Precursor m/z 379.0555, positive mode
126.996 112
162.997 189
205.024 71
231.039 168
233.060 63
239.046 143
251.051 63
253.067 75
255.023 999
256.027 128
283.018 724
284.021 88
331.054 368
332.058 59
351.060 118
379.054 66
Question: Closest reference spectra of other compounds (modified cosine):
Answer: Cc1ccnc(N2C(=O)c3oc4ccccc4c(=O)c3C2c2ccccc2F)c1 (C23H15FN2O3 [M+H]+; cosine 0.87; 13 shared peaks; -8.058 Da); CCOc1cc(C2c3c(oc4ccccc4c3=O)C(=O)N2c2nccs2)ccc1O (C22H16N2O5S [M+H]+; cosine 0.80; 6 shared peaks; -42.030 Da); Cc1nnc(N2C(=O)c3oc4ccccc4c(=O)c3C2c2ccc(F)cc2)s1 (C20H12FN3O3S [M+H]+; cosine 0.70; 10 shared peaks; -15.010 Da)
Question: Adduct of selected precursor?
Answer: [M+H]+
Question: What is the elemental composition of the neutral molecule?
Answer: C20H11FN2O3S
Question: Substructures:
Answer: lactam, benzene ring, thiazole, aryl fluoride
Question: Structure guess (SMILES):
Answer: O=C1c2oc3ccccc3c(=O)c2C(c2ccccc2F)N1c1nccs1
Question: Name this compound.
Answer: 1-(2-fluorophenyl)-2-(1,3-thiazol-2-yl)-1H,2H,3H,9H-chromeno[2,3-c]pyrrole-3,9-dione
Question: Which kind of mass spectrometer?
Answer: Bruker timsTOF Pro 2
Question: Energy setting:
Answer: 40 eV
Question: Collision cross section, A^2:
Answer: 179.5
